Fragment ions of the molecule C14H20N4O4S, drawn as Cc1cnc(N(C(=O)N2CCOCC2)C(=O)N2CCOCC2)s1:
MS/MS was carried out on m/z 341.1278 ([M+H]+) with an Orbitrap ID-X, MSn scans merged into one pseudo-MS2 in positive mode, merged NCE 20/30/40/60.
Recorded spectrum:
114.0548 : 100 C5H8NO2+, 70.0285 : 93 C3H4NO+, 42.0338 : 49 C2H4N+, 210.0696 : 43 C9H12N3OS+, 254.0594 : 36 C10H12N3O3S+, 139.0323 : 14, 341.1279 : 7 C14H21N4O4S+, 138.0119 : 6 C5H4N3S+
